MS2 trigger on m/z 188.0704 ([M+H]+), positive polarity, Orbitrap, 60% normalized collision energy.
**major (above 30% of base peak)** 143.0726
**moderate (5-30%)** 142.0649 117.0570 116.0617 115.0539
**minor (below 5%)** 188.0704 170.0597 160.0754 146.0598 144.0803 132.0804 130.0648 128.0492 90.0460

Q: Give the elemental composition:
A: C11H9NO2
Q: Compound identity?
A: 2-(QUINOLIN-3-YL)ACETIC ACID
Q: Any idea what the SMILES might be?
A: O=C(O)Cc1cnc2ccccc2c1
